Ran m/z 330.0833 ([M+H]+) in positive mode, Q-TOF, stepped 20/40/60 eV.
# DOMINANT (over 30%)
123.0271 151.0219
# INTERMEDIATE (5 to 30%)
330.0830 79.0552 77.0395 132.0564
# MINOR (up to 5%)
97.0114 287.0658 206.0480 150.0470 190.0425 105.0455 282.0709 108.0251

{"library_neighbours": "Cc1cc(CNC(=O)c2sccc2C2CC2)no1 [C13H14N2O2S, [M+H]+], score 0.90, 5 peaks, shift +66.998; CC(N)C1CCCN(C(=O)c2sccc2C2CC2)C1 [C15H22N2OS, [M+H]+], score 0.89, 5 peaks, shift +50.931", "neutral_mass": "329.0747", "formula": "C15H12FN5OS", "fragments": "151.0219 C8H7OS+", "name": "3-cyclopropyl-N-[2-fluoro-5-(1H-1,2,3,4-tetrazol-1-yl)phenyl]thiophene-2-carboxamide", "smiles": "O=C(Nc1cc(-n2cnnn2)ccc1F)c1sccc1C1CC1"}
